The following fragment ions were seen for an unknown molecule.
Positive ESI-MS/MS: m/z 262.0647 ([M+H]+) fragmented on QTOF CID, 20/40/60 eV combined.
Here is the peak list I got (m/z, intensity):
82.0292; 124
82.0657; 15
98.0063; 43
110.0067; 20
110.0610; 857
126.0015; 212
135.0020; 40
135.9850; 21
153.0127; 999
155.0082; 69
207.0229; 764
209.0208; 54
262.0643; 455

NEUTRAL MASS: 261.0572
FORMULA: C12H11N3O2S
NAME: 3-{4-oxo-3H,4H-thieno[2,3-d]pyrimidin-3-yl}-N-(prop-2-yn-1-yl)propanamide
SMILES: C#CCNC(=O)CCn1cnc2sccc2c1=O
